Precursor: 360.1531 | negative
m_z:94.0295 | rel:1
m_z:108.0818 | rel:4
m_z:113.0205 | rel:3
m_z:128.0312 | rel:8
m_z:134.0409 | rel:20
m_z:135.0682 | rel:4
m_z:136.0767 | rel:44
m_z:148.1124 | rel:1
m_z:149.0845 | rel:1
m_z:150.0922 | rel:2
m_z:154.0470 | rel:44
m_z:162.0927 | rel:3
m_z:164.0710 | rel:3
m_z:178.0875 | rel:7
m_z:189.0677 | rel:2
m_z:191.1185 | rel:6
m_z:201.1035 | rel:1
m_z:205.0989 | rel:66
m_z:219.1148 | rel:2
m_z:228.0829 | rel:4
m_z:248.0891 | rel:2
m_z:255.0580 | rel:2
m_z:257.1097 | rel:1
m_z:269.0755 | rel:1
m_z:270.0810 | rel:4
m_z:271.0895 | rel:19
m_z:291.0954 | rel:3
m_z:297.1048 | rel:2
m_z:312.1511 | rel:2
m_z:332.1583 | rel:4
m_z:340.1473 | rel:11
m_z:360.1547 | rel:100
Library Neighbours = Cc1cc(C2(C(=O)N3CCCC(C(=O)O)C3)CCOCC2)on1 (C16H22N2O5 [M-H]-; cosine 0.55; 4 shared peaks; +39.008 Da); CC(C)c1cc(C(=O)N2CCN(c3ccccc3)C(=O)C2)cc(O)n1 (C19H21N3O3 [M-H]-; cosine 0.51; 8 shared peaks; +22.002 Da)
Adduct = [M-H]-
Neutral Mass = 361.1602
Candidate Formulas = C10H23F3N7O2P (+0.2 ppm), C19H21F2N3O2 (+0.5 ppm), C11H20FN9O4 (-5.1 ppm), C17H23N5O2S (+8.7 ppm); 64 CHNOPSFCl formulas within 10 ppm
Formula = C19H21F2N3O2
Groups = amide, aniline nitrogen, benzene ring, pyridine, piperazine, aryl fluoride
Smiles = CC(C)c1cc(C(=O)N2CCN(c3cc(F)ccc3F)CC2)cc(O)n1
Instrument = Bruker timsTOF Pro 2
Collision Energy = 40 eV
Ccs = 196.4
